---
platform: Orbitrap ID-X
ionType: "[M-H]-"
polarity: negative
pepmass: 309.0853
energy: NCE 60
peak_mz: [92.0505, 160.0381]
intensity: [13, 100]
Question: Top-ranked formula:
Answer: C15H13F3N2O2
Question: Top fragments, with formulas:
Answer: 160.0381 C7H5F3N-, 92.0505 C6H6N-
Question: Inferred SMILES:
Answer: c1(CCOC(=O)Nc2cccc(C(F)(F)F)c2)ccccn1
